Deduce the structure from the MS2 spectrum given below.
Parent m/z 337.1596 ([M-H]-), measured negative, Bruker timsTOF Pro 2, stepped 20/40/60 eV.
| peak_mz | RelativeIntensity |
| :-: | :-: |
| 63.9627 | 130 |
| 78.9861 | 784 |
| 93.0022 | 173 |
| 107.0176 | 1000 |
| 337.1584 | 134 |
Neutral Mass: 338.1664
Precursor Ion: C17H25N2O3S-
Fragments: 107.0176 C3H7O2S-, 93.0022 C2H5O2S-, 78.9861 CH3O2S-, 63.9627 O2S-
Formula: C17H26N2O3S
Rdbe: 6
Groups: urea, benzene ring, piperidine
Smiles: CCS(=O)(=O)CC(C)NC(=O)N1CCC(c2ccccc2)CC1
Name: N-[1-(ethanesulfonyl)propan-2-yl]-4-phenylpiperidine-1-carboxamide
